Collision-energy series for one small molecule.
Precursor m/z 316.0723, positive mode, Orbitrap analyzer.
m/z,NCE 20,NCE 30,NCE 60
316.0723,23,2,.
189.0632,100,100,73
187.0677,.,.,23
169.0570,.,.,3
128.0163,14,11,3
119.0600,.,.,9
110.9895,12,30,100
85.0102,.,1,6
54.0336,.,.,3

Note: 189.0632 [C8H8F3N2+] is the top peak at low CE, replaced by 110.9895 [C5H3OS+] once the energy is high.
{"adduct": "[M+H]+", "fragments": "189.0632 C8H8F3N2+, 128.0163 C5H6NOS+, 110.9895 C5H3OS+", "formula": "C13H12F3N3OS", "smiles": "FC(F)(F)c1cc(C)nc(CCNC(=O)c2ccsc2)n1"}
